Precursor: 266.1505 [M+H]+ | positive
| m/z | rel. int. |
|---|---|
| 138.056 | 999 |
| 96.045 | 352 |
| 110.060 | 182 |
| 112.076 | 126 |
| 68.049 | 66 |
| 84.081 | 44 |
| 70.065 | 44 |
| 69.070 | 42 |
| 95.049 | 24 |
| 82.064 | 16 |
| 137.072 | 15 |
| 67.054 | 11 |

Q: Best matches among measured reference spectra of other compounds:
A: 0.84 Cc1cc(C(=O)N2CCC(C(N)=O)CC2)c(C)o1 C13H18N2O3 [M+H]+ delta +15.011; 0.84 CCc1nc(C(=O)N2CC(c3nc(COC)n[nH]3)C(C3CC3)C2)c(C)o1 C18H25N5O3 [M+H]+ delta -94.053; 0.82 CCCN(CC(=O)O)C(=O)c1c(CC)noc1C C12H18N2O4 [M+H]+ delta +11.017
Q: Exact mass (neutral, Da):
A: 265.1426
Q: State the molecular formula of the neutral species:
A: C13H19N3O3
Q: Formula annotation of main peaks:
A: 138.056 C7H8NO2+, 112.076 C6H10NO+, 110.060 C6H8NO+, 96.045 C5H6NO+, 68.049 C4H6N+
Q: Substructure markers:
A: 84.081 = tetrahydropyridinium (piperidine type)
Q: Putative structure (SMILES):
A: C1(C)NC(=O)CCC1NC(=O)c1nc(CC)oc1C
Q: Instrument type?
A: Bruker timsTOF Pro 2
Q: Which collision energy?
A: 40 eV
Q: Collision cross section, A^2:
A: 165.3
